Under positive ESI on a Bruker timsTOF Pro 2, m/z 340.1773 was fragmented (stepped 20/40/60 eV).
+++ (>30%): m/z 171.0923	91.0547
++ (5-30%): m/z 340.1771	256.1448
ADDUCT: [M+H]+
PRECURSOR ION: C18H22N5O2+
DIAGNOSTIC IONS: 91.0547 = benzyl/tropylium
FORMULA: C18H21N5O2
RDBE: 11
SMILES: n1ccn(Cc2ccccc2)c1CN1CCOCC1c1nc(C)no1
